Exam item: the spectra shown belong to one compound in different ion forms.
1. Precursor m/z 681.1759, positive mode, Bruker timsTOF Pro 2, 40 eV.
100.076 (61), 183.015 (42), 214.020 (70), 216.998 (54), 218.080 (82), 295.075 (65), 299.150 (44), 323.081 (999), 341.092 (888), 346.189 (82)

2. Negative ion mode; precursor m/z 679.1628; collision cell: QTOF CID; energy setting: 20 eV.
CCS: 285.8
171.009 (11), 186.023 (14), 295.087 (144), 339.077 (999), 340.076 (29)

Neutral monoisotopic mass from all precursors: 340.0843 from 681.1759 as [2M+H]+, 340.0850 from 679.1628 as [2M-H]-.
formula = C13H16N4O5S
fragments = from the [2M+H]+ precursor, 341.092 C13H17N4O5S+; 323.081 C13H15N4O4S+
smiles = CCn1cc(CNS(=O)(=O)c2ccc(OC)c(C(=O)O)c2)nn1
